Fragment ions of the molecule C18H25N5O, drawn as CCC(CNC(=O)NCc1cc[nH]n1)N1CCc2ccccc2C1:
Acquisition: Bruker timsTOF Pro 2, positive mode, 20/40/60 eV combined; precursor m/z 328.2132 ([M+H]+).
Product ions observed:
231.1499;100 81.0451;88 195.1249;63 328.2138;57 127.0874;25 205.1706;22 98.0721;20 188.1437;14
Ion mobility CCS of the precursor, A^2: 181.1
